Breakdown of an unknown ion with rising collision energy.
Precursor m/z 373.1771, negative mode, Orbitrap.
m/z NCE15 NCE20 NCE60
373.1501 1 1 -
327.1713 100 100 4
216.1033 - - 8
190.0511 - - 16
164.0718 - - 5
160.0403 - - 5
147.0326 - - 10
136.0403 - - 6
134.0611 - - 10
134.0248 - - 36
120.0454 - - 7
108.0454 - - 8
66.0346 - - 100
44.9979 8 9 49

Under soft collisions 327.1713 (C19H23N2O3-) leads; under hard collisions 66.0346 (C4H4N-) leads.
ADDUCT: [M+HCOO]-
FRAGMENTS: 327.1713 C19H23N2O3-, 190.0511 C10H8NO3-, 134.0248 C7H4NO2-, 66.0346 C4H4N-
FORMULA: C19H24N2O3
SMILES: CC(C)CC(C(=O)Nc1ccc2c(c1)OCCCO2)n1cccc1
